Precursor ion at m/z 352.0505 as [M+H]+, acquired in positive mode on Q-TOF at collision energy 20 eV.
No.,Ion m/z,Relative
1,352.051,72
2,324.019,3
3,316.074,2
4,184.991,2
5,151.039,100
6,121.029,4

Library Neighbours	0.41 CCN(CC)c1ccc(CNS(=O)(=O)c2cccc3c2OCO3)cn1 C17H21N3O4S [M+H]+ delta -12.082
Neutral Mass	351.0429
Formula	C17H15Cl2NO3
Fragments	151.039 C8H7O3+, 121.029 C7H5O2+
Smiles	O=C(NC1(c2c(Cl)cccc2Cl)CC1)c1occ2c1CCOC2
